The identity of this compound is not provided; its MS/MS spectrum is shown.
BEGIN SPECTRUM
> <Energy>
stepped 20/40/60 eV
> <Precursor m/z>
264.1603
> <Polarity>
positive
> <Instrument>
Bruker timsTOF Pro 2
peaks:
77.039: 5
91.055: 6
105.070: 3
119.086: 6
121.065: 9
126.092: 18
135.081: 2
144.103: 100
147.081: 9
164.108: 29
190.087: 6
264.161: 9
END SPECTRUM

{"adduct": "[M+H]+", "formula": "C15H21NO3", "smiles": "Cc1ccc2c(c1)CN(C(=O)C(O)C(C)C)CCO2"}
